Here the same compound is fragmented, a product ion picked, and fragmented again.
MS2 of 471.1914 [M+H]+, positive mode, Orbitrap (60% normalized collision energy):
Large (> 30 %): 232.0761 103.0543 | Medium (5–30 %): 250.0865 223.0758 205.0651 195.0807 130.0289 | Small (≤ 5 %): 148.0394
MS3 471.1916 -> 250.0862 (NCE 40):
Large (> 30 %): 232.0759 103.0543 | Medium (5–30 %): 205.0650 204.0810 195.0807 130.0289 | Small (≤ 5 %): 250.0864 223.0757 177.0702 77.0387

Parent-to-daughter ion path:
C28H27N2O5+ -(C12H15NO3)-> C16H12NO2+
{"formula": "C28H26N2O5", "smiles": "N(C(=O)C(Cc1ccccc1)N1C(=O)c2ccccc2C1=O)c1ccc(C(=O)OCCCC)cc1"}
